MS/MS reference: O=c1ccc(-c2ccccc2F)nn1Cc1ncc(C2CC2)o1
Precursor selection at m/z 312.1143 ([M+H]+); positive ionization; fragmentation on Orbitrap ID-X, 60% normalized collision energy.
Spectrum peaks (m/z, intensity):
-----
41.0385:4 C3H5+,
65.0383:13,
67.0539:100,
69.0332:6,
94.0648:3 C6H8N+,
122.0598:14 C7H8NO+
-----
